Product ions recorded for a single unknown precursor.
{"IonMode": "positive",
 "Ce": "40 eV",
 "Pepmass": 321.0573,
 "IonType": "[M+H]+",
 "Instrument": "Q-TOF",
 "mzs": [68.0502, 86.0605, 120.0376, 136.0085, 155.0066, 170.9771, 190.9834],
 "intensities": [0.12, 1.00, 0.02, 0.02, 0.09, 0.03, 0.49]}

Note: [M+H]+ assumed; M = 321.0573 - 1.0073 = 320.0500 Da.
10 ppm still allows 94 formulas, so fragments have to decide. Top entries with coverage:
C8H12ClF3N4O4 +0.3 ppm, 100%
C7H12F3N4O5P +0.9 ppm, 100%
C13H15Cl2FN2O2 +1.8 ppm, 100%
While C13H15Cl2FN2O2 and C8H12ClF3N4O4 explain an equal share of the peaks, the assignment goes to C13H15Cl2FN2O2 (+1.8 ppm, RDBE 6).
Peak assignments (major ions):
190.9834 C8H6Cl2F+, loss of C5H10N2O2
155.0066 C8H5ClF+, loss of C5H11ClN2O2
86.0605 C4H8NO+, loss of C9H8Cl2FNO
68.0502 C4H6N+, loss of C9H10Cl2FNO2
Fragments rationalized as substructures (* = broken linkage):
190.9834 *C(C)c1c(Cl)ccc(F)c1Cl
86.0605 *C1CC(O)CN1
68.0502 *C1CNC(*)C1
Identified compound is N-[1-(2,6-dichloro-3-fluorophenyl)ethyl]-4-hydroxypyrrolidine-2-carboxamide; C13H15Cl2FN2O2; CC(NC(=O)C1CC(O)CN1)c1c(Cl)ccc(F)c1Cl
